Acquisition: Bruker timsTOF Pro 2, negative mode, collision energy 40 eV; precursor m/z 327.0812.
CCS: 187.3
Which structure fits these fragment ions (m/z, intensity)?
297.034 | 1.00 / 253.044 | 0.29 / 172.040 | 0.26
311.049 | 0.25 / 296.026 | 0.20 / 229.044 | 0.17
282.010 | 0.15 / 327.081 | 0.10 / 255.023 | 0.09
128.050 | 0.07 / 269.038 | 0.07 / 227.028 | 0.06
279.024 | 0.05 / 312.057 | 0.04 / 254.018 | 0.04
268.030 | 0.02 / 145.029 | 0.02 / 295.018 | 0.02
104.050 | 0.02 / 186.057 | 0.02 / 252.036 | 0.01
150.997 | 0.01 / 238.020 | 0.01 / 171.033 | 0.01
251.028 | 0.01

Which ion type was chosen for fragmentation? [M-H]-
What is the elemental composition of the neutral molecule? C17H16N2O3S
Canonical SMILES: COc1cc(C=C(C)c2nc3sccc3c(=O)[nH]2)cc(OC)c1
